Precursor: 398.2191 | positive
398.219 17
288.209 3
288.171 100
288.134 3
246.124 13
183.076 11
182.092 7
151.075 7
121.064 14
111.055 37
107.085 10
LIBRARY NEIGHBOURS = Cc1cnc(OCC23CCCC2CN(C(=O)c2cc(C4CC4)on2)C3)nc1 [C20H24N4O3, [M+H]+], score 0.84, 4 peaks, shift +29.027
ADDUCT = [M+H]+
NEUTRAL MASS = 397.2114
CANDIDATE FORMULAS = C21H27N5O3 (+1.1 ppm), C16H30F3N5OS (-1.2 ppm), C17H35NO7S (-4.0 ppm), C20H31NO7 (+4.5 ppm), C11H25F6N9 (-4.8 ppm); 28 CHNOPSFCl formulas within 5 ppm
FORMULA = C21H27N5O3
SMILES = Cc1cnc(OCC23CCCC2CN(C(=O)c2ccc(=O)n(C(C)C)n2)C3)nc1
INSTRUMENT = Orbitrap ID-X
COLLISION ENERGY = NCE 20%
